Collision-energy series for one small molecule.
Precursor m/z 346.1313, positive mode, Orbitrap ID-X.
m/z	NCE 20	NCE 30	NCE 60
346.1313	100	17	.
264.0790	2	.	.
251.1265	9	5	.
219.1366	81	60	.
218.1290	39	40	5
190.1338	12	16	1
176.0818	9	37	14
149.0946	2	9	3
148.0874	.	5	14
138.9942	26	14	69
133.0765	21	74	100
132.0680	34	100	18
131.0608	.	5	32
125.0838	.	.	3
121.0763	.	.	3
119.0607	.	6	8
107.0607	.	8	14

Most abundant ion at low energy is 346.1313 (C18H21ClN3O2+); at high energy it is 133.0765 (C8H9N2+).
How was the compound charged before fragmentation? [M+H]+
Which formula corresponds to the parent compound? C18H20ClN3O2
What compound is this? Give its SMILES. CC(C)(Oc1ccc(Cl)cc1)C(=O)NC1CN(c2ccccn2)C1
Which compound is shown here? 2-(4-chlorophenoxy)-2-methyl-N-[1-(pyridin-2-yl)azetidin-3-yl]propanamide
